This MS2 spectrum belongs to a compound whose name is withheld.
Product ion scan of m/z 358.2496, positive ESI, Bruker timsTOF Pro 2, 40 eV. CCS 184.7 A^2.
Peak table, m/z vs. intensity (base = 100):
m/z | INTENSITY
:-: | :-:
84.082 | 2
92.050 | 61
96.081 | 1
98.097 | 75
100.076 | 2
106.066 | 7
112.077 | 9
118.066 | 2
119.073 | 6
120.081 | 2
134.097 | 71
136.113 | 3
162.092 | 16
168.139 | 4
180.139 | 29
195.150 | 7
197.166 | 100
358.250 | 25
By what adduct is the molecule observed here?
[M+H]+
Determine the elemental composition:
C21H31N3O2
SMILES:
CC(C)C(C(=O)N1CCC(CN2CCCCC2=O)CC1)c1cccnc1
Identify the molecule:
1-({1-[3-methyl-2-(pyridin-3-yl)butanoyl]piperidin-4-yl}methyl)piperidin-2-one
